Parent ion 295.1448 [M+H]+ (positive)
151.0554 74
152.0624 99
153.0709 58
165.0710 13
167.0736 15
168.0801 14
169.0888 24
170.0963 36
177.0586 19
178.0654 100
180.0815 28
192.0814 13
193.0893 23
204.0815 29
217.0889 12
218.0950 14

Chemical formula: C18H18N2O2
Main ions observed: 178.0654 C13H8N+; 152.0624 C12H8+; 151.0554 C12H7+
Tentative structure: O=C1CCC(C(=O)Nc2ccccc2-c2ccccc2)CN1
Instrument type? Bruker timsTOF Pro 2
Energy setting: 60 eV
CCS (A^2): 167.3
